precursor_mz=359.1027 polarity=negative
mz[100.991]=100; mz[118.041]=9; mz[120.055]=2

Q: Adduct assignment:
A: [M-H]-
Q: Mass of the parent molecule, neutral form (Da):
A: 360.1102
Q: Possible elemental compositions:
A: C16H17ClN6O2 (-0.5 ppm), C11H14F2N8O4 (-1.8 ppm), C12H23Cl2FN4O3 (-8.7 ppm); 107 CHNOPSFCl formulas within 10 ppm
Q: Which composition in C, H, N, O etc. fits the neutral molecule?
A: C16H17ClN6O2
Q: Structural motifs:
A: amide; alcohol; imidazole; pyrazole; pyrimidine; aryl chloride
Q: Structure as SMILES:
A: O=C(NC1CC(Cn2cc(Cl)cn2)CC1O)c1ccn2ccnc2n1
Q: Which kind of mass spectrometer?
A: Bruker timsTOF Pro 2
Q: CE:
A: 40 eV
Q: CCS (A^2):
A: 191.5
